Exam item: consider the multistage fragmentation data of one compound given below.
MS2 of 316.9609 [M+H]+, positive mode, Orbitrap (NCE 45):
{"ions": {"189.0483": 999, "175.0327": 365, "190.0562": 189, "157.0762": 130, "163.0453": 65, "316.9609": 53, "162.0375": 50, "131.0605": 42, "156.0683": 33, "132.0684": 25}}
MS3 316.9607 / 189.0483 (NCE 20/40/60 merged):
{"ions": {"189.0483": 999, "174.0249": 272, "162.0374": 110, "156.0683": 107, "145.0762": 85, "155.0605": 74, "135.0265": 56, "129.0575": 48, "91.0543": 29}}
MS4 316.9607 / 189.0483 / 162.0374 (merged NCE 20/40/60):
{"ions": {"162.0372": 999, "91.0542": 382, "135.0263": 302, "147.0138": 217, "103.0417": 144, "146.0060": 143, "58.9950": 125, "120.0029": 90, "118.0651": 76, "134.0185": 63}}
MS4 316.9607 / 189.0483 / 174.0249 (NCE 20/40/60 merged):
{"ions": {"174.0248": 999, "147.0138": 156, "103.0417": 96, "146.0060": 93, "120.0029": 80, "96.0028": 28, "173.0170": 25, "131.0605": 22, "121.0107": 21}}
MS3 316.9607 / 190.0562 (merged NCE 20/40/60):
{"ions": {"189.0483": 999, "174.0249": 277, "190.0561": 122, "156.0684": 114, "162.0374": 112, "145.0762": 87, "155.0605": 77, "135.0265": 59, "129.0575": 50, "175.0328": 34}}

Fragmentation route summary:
C10H10IN2S+, minus HI gives C10H9N2S+, minus CHN gives C9H8NS+
C10H10IN2S+, minus HI gives C10H9N2S+, minus CH3 gives C9H6N2S+
C10H10IN2S+, minus I gives C10H10N2S+
What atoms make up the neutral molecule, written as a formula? C10H9IN2S
Structure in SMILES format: Cc1sc(C)c(-c2ccncn2)c1I
